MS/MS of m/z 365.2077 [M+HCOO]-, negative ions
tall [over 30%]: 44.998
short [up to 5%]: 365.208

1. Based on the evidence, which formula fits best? C18H28N2O3
2. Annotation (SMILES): Cc1cc2c(o1)CC(C)(C)CC2NC(=O)NC1CCC(O)CC1
3. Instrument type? Orbitrap ID-X
4. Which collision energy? NCE 15/20/60 merged
